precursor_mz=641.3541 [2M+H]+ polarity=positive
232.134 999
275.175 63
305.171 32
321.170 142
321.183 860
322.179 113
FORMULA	C17H24N2O4
FRAGMENTS	321.183 C17H25N2O4+; 275.175 C16H23N2O2+; 232.134 C14H18NO2+
NAME	2-{methyl[1-(2-phenoxyacetyl)azepan-4-yl]amino}acetic acid
SMILES	CN(CC(=O)O)C1CCCN(C(=O)COc2ccccc2)CC1
INSTRUMENT	Bruker timsTOF Pro 2
COLLISION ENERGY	40 eV
CCS	240.3
